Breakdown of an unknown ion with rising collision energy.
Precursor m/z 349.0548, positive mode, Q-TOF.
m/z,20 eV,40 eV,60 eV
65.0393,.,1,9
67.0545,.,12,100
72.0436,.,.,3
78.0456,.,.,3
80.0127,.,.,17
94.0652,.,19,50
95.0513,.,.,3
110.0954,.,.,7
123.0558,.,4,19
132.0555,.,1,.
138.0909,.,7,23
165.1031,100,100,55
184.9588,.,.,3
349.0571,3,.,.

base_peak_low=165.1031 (C9H13N2O+); base_peak_high=67.0545 (C5H7+)
{"adduct": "[M+H]+", "formula": "C16H17BrN2O2", "smiles": "C1COc2ccc(Br)cc2CN1C(=O)C1(C#N)CCCC1"}
